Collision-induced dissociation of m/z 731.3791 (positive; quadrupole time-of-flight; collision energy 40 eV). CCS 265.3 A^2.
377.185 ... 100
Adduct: [2M+Na]+
Neutral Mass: 354.1943
Formula: C21H26N2O3
Precursor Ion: C42H52N4NaO6+
